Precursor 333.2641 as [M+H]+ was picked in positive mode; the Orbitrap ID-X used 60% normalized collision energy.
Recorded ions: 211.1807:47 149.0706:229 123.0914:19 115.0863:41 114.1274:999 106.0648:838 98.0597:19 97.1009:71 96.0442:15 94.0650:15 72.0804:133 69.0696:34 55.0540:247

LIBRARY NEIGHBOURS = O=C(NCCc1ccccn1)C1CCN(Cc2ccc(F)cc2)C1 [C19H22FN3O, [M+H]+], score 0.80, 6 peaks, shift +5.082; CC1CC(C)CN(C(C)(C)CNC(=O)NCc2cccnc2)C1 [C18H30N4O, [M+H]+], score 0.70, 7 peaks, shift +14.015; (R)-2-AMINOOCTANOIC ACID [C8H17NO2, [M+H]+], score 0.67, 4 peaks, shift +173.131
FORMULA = C19H32N4O
PRECURSOR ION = C19H33N4O+
SMILES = C(C)(C)(CNC(=O)NCCc1ccccn1)N1CC(C)CC(C)C1
